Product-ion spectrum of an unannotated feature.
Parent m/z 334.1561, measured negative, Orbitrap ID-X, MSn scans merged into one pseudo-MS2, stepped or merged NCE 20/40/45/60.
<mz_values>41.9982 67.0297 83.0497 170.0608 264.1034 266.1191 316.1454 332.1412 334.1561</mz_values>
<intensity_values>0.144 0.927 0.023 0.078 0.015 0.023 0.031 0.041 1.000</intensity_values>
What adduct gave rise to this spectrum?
[M-H]-
So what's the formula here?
C20H21N3O2
Connectivity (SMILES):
O=C(NC1CC(Cn2ccnc2)CC1O)c1ccc2ccccc2c1
